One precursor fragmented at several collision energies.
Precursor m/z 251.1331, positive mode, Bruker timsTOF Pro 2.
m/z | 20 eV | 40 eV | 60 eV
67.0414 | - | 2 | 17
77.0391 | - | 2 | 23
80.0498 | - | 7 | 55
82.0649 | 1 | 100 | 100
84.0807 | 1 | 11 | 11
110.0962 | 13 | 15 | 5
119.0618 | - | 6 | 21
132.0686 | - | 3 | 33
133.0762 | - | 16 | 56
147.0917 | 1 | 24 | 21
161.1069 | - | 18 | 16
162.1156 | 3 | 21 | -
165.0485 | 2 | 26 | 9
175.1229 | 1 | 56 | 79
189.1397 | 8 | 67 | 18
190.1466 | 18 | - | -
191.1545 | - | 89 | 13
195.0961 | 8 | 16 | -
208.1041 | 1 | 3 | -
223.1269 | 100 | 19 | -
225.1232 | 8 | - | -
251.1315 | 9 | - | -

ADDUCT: [M+H-H2O]+
FRAGMENTS: 119.0618 C7H7N2+, 110.0962 C7H12N+, 84.0807 C5H10N+, 82.0649 C5H8N+, 80.0498 C5H6N+, 67.0414 C4H5N+
FORMULA: C12H20N4OS
SMILES: CCc1nnsc1C(=O)N1CCCCC1C(C)N
NAME: 1-[1-(4-ethyl-1,2,3-thiadiazole-5-carbonyl)piperidin-2-yl]ethan-1-amine
